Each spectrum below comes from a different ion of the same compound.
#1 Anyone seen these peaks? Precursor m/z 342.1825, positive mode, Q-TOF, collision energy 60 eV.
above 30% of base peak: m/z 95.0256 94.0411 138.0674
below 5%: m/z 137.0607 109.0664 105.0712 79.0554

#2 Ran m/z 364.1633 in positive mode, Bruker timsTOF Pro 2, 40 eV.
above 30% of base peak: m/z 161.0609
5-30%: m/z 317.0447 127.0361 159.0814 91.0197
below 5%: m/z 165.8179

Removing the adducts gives 341.1752 from 342.1825 as [M+H]+; 341.1741 from 364.1633 as [M+Na]+.
Candidate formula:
C19H23N3O3
What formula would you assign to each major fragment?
from the [M+H]+ precursor, 138.0674 C6H8N3O+; 137.0607 C8H9O2+; 95.0256 C4H3N2O+; 94.0411 C4H4N3+
Putative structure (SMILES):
COc1ccc2c(c1)OCCN(C(=O)c1ccnn1C1CCCC1)C2
